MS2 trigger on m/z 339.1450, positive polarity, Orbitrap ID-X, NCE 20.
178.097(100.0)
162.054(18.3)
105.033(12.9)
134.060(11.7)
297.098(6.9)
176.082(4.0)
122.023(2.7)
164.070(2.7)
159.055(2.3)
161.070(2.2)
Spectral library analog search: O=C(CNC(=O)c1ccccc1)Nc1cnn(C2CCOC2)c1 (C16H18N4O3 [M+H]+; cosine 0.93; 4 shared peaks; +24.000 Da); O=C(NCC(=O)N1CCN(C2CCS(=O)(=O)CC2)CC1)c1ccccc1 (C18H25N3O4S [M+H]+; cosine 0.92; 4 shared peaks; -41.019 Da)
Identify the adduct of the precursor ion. [M+H]+
MolecularFormula: C18H18N4O3
Annotate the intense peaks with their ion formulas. 178.097 C9H12N3O+, 176.082 C9H10N3O+, 162.054 C9H8NO2+, 134.060 C8H8NO+, 105.033 C7H5O+
What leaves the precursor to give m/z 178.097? C9H7NO2
Proposed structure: CC(=O)Nc1ccc(C=NNC(=O)CNC(=O)c2ccccc2)cc1
